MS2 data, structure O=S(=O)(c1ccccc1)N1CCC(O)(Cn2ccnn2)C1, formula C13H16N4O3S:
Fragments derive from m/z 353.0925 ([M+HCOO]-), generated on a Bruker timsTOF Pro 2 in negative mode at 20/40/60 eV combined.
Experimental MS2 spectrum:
68.025:22 93.033:4 141.001:71 224.039:100 225.034:4 279.060:6 307.087:68 353.093:21
Collision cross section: 172.8
